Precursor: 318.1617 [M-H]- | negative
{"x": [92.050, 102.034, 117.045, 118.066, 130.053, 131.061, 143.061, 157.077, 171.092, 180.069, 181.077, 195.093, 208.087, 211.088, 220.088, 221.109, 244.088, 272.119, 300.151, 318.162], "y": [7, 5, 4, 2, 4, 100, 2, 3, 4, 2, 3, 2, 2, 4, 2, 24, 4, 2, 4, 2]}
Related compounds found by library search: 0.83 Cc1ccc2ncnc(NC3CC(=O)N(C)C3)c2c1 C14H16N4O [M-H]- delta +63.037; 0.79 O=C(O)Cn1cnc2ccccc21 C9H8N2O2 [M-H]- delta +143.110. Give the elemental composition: C20H21N3O. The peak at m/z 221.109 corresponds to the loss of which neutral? C5H7NO. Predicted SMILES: CC1(C)CC(=O)C2=C(C1)Nc1ccccc1NC2c1ccccn1. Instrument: Orbitrap ID-X. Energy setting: 60% (normalized).
